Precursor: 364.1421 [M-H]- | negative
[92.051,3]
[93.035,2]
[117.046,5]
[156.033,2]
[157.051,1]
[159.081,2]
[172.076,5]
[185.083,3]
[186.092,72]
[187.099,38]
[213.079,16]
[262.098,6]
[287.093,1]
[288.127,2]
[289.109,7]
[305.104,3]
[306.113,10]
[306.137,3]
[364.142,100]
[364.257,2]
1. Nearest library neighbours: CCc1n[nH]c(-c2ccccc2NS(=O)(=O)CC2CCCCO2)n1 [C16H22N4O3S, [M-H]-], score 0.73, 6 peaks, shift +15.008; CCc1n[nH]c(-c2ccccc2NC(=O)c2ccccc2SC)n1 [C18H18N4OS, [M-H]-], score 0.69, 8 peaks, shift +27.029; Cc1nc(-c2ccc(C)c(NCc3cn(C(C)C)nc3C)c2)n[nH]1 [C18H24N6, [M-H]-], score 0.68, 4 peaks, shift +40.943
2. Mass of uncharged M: 365.1488
3. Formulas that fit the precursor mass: C19H19N5O3 (+1.6 ppm), C19H19F4N3 (-5.8 ppm), C12H26ClF2N3O5 (-9.7 ppm); 71 CHNOPSFCl formulas within 10 ppm
4. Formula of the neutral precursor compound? C19H19N5O3
5. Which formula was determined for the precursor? C19H18N5O3-
6. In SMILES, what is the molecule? CCc1n[nH]c(-c2ccccc2NC(=O)c2ccc(OCC(N)=O)cc2)n1
7. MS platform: Bruker timsTOF Pro 2
8. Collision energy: 20/40/60 eV combined
9. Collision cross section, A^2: 195.4
